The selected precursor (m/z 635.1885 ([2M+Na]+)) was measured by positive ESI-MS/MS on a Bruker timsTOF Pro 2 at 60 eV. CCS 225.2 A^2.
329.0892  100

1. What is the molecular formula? C13H14F4N2O2
